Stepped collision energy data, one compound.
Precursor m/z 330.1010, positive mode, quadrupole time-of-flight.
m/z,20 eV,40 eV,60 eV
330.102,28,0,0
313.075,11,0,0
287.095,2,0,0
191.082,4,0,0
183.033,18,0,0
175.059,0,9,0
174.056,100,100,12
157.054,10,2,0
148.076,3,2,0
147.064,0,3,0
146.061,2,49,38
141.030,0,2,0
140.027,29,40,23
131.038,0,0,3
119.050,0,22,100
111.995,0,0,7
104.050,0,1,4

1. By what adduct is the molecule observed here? [M+H]+
2. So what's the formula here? C17H16ClN3O2
3. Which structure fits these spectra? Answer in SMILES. COc1ccc2[nH]c(C(=O)NC(C)c3ccc(Cl)cn3)cc2c1
